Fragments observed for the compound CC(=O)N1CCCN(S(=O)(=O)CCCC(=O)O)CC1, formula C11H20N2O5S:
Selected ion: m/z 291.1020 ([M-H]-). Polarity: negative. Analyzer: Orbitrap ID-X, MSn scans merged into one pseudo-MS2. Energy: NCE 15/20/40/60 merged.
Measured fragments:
41.0031: 4 C2HO- / 57.0345: 7 C3H5O- / 58.0297: 6 C2H4NO- / 63.9623: 75 O2S- / 64.9701: 93 HO2S- / 72.0453: 20 C3H6NO- / 99.0927: 4 C5H11N2- / 101.0243: 46 / 113.0720: 5 C5H9N2O- / 141.1035: 46 C7H13N2O- / 148.9908: 19 C4H5O4S- / 163.0547: 3 C5H11N2O2S- / 205.0647: 100 C7H13N2O3S- / 291.1014: 25 C11H19N2O5S-
